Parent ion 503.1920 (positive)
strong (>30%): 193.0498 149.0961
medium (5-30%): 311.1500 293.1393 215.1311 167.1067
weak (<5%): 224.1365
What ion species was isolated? [M+H-H2O]+
Monoisotopic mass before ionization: 520.1945
Predicted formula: C26H32O11
DBE: 11
Chemotaxonomic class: Lipids and lipid-like molecules / Saccharolipids
Identify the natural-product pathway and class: Polyketides / Chromanes
Which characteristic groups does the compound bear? ester, phenol, alcohol, glycoside, benzene ring
Annotated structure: c12c(O)cc(OC3OC(COC(=O)C4=CCC(C(C)(C)O)CC4)C(O)C(O)C3O)cc1oc(C)cc2=O
What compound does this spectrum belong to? cypellocarpin C
What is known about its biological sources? Eucalyptus cypellocarpa, Eucalyptus camaldulensis, Eucalyptus globulus
Instrument: Orbitrap ID-X
Which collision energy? NCE 20%
